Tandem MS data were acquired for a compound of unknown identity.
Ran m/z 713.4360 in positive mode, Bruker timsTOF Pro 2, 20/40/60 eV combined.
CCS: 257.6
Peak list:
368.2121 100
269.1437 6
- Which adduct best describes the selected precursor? [2M+Na]+
- Empirical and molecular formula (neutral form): C17H29F2N3O2
- Translate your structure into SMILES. CC(C)(C)NC(=O)N1CCC(NC(=O)C2CCC(F)(F)CC2)CC1
